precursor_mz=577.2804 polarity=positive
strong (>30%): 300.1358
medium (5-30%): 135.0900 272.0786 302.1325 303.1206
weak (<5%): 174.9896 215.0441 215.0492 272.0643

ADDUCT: [2M+Na]+
FORMULA: C11H23N3O3S
PRECURSOR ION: C22H46N6NaO6S2+
FRAGMENTS: 135.0900 C6H12N2Na+
SMILES: C1CCCCN1S(=O)(=O)NCCNC(=O)C(C)C
INSTRUMENT: Bruker timsTOF Pro 2
COLLISION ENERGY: stepped 20/40/60 eV
CCS: 233.0
